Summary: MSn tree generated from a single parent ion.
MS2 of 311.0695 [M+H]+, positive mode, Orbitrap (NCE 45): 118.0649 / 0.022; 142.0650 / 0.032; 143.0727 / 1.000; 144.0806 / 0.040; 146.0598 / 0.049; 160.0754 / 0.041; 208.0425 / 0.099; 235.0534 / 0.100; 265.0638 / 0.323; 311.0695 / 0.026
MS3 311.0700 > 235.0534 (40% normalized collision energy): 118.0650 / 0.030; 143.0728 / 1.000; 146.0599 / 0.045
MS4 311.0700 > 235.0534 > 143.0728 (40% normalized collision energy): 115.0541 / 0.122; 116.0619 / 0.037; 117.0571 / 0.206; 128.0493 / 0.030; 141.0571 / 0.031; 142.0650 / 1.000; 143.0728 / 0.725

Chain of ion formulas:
C13H15N2O5S+ -(C2H4O3)-> C11H11N2O2S+ -(CH2NO2S)-> C10H9N+
Formula	C13H14N2O5S
Smiles	Cc1ccc(S(=O)(=O)NCC(O)C(=O)O)c2cccnc12
